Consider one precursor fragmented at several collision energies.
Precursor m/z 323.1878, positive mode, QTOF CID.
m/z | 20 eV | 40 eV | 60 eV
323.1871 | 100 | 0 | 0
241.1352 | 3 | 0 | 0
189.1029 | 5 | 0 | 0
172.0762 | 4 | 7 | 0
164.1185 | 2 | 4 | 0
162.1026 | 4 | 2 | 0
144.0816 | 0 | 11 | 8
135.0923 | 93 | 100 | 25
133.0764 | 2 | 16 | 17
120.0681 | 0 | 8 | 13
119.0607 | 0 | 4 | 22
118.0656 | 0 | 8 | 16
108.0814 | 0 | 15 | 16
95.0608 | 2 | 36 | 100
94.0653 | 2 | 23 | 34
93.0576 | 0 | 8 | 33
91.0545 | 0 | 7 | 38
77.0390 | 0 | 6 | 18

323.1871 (C19H23N4O+) rules the low-energy spectrum, and 95.0608 (C5H7N2+) rules the high-energy one.
1. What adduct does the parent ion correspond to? [M+H]+
2. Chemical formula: C19H22N4O
3. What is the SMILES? Cc1ccc(-c2cc(CN3CCCC3c3cnn(C)c3)on2)cc1
4. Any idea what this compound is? 5-{[2-(1-methyl-1H-pyrazol-4-yl)pyrrolidin-1-yl]methyl}-3-(4-methylphenyl)-1,2-oxazole
